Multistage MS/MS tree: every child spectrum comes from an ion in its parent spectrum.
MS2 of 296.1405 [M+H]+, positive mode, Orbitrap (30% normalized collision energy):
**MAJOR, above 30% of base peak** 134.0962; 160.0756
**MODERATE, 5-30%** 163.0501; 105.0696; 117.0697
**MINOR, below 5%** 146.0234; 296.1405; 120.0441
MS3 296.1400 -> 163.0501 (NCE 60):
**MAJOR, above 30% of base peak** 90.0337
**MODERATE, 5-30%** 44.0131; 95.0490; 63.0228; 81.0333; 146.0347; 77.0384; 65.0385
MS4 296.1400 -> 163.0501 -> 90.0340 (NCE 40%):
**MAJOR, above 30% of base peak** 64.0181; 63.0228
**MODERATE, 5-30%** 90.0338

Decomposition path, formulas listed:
C17H18N3O2+ -(C9H11N)-> C8H7N2O2+ -(C2H3NO2)-> C6H4N+
{"formula": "C17H17N3O2", "smiles": "NC(=O)c1ccc(NC(=O)N2CCc3ccccc3C2)cc1"}
